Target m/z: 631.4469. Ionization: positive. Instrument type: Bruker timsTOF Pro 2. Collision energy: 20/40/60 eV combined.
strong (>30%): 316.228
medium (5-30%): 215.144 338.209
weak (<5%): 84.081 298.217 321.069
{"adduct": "[2M+H]+", "formula": "C20H29NO2", "fragments": "316.228 C20H30NO2+; 215.144 C15H19O+", "rdbe": "7", "smiles": "CC1(C)CCC(C)(C)c2cc(C(=O)N3CCCC(O)C3)ccc21"}
